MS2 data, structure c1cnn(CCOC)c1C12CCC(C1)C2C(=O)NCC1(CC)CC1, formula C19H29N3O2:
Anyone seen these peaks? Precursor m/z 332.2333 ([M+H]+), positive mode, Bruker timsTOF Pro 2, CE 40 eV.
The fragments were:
233.1295 999 C13H17N2O2+
205.1343 343 C12H17N2O+
203.1183 116 C12H15N2O+
201.1031 716 C12H13N2O+
191.1184 435 C11H15N2O+
183.0923 72 C12H11N2+
175.0870 183 C10H11N2O+
173.1083 340 C11H13N2+
159.0924 430 C10H11N2+
158.0838 93 C10H10N2+
157.0779 152 C10H9N2+
147.0928 163 C9H11N2+
145.0777 147 C9H9N2+
133.0765 275 C8H9N2+
132.0766 116
130.0656 75 C9H8N+
119.0612 188 C7H7N2+
107.0608 86 C6H7N2+
